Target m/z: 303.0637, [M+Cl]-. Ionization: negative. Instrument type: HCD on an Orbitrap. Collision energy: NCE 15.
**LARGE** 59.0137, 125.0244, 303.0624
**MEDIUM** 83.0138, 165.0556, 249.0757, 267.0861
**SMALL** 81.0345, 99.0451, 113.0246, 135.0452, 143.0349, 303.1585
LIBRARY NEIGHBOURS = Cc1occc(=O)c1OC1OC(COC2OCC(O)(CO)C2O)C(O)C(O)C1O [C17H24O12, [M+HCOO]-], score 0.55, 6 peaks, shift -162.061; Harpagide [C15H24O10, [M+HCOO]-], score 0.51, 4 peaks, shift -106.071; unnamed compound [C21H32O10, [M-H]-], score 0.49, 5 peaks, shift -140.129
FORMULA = C13H16O6
NEUTRAL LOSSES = ClH (hydrogen chloride) to 267.0861
CLASS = Organoheterocyclic compounds > Lactones > Gamma butyrolactones
NAME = (4R,5S)-4-hydroxy-5-[(1S,2R,3R)-1,2,3-trihydroxy-3-phenylpropyl]oxolan-2-one
SMILES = O=C1CC(O)C(C(O)C(O)C(O)c2ccccc2)O1
